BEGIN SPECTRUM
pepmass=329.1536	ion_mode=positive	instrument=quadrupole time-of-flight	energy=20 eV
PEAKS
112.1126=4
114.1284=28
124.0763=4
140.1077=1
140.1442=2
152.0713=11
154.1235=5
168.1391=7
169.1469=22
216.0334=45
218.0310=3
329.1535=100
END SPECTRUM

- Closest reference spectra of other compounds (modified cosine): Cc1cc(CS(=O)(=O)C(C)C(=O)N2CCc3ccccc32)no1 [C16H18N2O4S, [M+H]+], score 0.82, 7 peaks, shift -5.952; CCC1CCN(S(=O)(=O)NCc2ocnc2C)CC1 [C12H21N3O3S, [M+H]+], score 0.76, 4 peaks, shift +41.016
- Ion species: [M+H]+
- Neutral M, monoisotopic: 328.1457
- Formulas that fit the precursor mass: C23H20O2 (0.0 ppm), C15H24N2O4S (+2.0 ppm), C14H26ClFO5 (+3.2 ppm), C17H22F2O4 (-7.0 ppm), C16H25O5P (+7.2 ppm); 50 CHNOPSFCl formulas within 10 ppm
- From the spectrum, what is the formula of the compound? C15H24N2O4S
- Key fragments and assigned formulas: 216.0334 C8H10NO4S+; 169.1469 C10H19NO+; 114.1284 C7H16N+
- Anyone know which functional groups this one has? amide, sulfone, piperidine
- Give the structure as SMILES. Cc1cc(CS(=O)(=O)C(C)C(=O)N2CC(C)CC(C)C2)no1
